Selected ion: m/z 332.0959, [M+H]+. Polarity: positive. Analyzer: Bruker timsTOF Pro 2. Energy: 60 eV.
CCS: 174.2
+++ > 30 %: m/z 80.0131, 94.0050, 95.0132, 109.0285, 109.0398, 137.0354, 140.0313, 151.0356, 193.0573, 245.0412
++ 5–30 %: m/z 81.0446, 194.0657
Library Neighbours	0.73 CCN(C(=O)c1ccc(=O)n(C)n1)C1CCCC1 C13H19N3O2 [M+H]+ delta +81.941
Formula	C15H11F2N5O2
Rdbe	12
Smiles	Cn1nc(C(=O)Nc2cc(-c3c(F)cccc3F)[nH]n2)ccc1=O
